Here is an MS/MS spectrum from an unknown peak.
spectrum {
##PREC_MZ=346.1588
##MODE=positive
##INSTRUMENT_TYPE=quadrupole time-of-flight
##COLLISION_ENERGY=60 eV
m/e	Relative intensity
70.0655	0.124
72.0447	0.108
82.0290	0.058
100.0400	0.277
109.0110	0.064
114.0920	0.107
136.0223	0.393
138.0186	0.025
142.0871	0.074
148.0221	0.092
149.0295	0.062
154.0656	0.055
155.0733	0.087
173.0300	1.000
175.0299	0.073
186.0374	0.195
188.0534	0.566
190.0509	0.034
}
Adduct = [M+H]+
Neutral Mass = 345.1511
Precursor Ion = C18H24N3O2S+
Fragments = 188.0534 C11H10NS+, 186.0374 C11H8NS+, 173.0300 C10H7NS+, 136.0223 C7H6NS+, 114.0920 C6H12NO+, 100.0400 C4H6NO2+, 72.0447 C3H6NO+, 70.0655 C4H8N+
Diagnostic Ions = 70.0655 = pyrrolinium (proline/pyrrolidine immonium)
Formula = C18H23N3O2S
Rdbe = 9
Groups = amide; benzene ring; pyrrolidine; thiazole
Smiles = n1c(C2CCCN2C(=O)CCC(=O)NCCC)sc2ccccc12
